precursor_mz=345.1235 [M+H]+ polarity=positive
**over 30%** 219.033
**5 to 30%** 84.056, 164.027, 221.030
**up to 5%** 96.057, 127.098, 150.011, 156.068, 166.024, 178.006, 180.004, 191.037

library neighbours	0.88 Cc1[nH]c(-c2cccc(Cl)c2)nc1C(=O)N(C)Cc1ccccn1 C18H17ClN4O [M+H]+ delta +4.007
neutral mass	344.1152
formula	C16H17ClN6O
fragments	219.033 C11H8ClN2O+, 127.098 C5H11N4+, 84.056 C3H6N3+
groups	amide; benzene ring; imidazole; aryl chloride
smiles	Cc1[nH]c(-c2cccc(Cl)c2)nc1C(=O)N(C)Cc1ncnn1C
instrument	Bruker timsTOF Pro 2
collision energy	40 eV
ccs	180.0
